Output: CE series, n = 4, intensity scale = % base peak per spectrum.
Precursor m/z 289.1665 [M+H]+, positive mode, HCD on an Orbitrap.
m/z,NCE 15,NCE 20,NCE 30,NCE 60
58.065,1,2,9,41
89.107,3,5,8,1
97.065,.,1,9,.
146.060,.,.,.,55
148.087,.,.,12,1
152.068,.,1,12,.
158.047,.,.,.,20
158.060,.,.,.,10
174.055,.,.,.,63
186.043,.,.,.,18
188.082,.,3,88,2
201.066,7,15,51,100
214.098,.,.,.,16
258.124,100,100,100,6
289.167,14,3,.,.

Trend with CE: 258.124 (C14H16N3O2+) dominant early, 201.066 (C11H9N2O2+) dominant late.
{"formula": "C15H20N4O2", "smiles": "CNCCN(C)C(=O)c1cn[nH]c1-c1ccc(OC)cc1"}
